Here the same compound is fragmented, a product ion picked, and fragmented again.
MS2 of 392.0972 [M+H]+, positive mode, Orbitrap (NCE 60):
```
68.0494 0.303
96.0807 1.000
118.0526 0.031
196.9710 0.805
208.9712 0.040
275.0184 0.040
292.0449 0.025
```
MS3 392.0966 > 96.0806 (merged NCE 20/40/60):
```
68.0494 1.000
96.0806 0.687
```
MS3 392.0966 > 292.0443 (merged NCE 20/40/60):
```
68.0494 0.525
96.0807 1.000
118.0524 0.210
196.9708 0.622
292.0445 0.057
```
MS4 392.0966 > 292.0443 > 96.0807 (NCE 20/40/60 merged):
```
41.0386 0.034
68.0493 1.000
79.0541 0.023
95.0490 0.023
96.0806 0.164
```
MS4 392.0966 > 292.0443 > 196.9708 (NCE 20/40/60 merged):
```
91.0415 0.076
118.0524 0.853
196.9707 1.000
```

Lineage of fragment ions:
C18H23BrN3O2+ -(C12H13BrN2O2)-> C6H10N+
C18H23BrN3O2+ -(C5H8O2)-> C13H15BrN3+ -(C7H5BrN2)-> C6H10N+
C18H23BrN3O2+ -(C5H8O2)-> C13H15BrN3+ -(C6H9N)-> C7H6BrN2+
formula: C18H22BrN3O2
smiles: CC(C)(C)OC(=O)N1C2CCC(C2)C1c1nc2ccc(Br)cc2[nH]1
